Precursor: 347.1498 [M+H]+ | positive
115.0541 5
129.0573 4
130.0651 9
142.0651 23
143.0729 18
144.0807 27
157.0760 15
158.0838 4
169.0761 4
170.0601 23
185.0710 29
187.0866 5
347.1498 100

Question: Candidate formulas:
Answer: C13H28Cl2N2O4 (-0.3 ppm), C20H18N4O2 (-1.3 ppm), C11H26N2O8S (+4.4 ppm); 38 CHNOPSFCl formulas within 5 ppm
Question: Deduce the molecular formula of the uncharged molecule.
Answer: C20H18N4O2
Question: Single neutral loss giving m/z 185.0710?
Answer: C9H10N2O
Question: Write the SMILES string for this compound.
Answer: CC(=O)Nc1ccc(C=NNC(=O)c2cc3ccccc3nc2C)cc1
Question: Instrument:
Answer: Orbitrap ID-X
Question: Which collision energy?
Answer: merged NCE 20/45/60
